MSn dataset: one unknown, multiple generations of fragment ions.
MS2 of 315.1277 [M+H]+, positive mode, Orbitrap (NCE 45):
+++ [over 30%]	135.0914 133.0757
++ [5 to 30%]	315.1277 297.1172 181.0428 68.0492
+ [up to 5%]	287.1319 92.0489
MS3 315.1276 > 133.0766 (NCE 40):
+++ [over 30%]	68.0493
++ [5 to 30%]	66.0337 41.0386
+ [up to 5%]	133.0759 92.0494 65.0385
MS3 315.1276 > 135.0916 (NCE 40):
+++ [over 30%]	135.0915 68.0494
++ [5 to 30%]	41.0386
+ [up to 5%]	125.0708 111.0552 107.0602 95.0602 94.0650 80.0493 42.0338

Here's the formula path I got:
C16H19N4OS+ -(C8H10N2OS)-> C8H9N2+
C16H19N4OS+ -(C8H8N2OS)-> C8H11N2+
Q: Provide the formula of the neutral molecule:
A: C16H18N4OS
Q: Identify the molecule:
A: 2-Cyclopropyl-6-methyl-N-(4,5,6,7-tetrahydro-1,3-benzothiazol-2-yl)pyrimidine-4-carboxamide
Q: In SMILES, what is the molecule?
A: C1CCc2sc(NC(=O)c3cc(C)nc(C4CC4)n3)nc2C1
